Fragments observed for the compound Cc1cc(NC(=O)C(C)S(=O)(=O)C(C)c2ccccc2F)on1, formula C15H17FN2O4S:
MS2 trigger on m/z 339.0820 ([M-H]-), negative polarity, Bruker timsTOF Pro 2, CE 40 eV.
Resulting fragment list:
m/z;intensidade;atribuição
63.963;167;O2S-
65.999;101;C3NO-
96.033;75;C4H4N2O-
97.040;48;C4H5N2O-
131.053;63;
137.036;328;C6H5N2O2-
143.050;999;
147.080;56;
151.049;174;
152.059;262;C7H8N2O2-
152.063;79;
177.039;240;
Ion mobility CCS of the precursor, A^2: 176.4
